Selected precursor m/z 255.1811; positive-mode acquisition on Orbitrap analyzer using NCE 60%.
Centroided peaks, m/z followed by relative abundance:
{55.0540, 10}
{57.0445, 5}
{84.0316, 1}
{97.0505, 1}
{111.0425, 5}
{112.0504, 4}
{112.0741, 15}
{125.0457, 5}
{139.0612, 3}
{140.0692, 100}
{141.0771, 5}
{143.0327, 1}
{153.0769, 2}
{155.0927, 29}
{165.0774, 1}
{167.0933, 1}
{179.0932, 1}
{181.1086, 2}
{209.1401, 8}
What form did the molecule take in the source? [M+H]+. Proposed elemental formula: C12H22N4O2. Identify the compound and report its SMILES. CCCCC(CO)Nc1nc(NC)ncc1OC. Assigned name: Interferon receptor agonist.
